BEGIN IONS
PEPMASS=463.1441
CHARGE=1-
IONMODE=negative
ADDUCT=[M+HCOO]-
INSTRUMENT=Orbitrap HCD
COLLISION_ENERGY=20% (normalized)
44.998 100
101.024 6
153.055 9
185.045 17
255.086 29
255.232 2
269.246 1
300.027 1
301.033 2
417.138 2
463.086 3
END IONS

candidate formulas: C12H19FN10O6 (-3.4 ppm), C18H26O11 (-3.9 ppm), C21H29Cl2FO3 (-4.5 ppm); 91 CHNOPSFCl formulas within 5 ppm
formula: C18H26O11
fragments: 255.086 C12H15O6-, 185.045 C8H9O5-, 153.055 C8H9O3-, 101.024 C4H5O3-, 44.998 CHO2-
np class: Terpenoids; Monoterpenoids
groups: ester; alcohol; methoxy; glycoside
name: oleoside dimethyl ester
smiles: CC=C1C(OC2OC(CO)C(O)C(O)C2O)OC=C(C(=O)OC)C1CC(=O)OC
